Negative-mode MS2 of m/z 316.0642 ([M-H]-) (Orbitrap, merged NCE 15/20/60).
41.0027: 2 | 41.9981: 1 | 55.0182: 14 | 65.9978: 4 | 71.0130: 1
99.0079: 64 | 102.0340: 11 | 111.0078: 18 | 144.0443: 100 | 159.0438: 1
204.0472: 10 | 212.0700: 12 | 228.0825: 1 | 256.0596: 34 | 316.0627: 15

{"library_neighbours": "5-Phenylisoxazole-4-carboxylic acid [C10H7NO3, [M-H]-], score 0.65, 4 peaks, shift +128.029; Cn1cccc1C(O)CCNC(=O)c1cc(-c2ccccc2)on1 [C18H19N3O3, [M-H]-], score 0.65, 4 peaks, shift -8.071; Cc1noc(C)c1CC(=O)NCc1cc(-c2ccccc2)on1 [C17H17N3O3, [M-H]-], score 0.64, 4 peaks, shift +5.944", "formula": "C16H15NO4S", "fragments": "256.0596 C14H10NO4-; 144.0443 C9H6NO-; 99.0079 C4H3O3-", "groups": "carboxylic acid, lactam, ketone, thioether, benzene ring", "smiles": "O=C(O)CC1CC(C(=O)c2ccccc2)=C2SCCN2C1=O"}
